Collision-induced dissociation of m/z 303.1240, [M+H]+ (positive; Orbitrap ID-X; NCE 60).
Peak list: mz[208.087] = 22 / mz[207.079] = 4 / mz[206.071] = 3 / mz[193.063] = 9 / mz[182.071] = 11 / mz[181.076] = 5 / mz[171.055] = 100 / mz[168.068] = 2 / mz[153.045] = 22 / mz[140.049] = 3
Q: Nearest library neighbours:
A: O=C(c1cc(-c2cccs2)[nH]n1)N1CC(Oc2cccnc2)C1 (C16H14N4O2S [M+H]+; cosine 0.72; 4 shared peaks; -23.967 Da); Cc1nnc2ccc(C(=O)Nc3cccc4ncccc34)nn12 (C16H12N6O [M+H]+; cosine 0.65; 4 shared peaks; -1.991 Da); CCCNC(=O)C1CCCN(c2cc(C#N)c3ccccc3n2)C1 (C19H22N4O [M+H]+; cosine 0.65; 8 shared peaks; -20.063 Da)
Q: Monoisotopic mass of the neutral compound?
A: 302.1168
Q: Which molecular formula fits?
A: C18H14N4O
Q: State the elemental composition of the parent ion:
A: C18H15N4O+
Q: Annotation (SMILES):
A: N#Cc1cc(N2CC(Oc3ccncc3)C2)nc2ccccc12
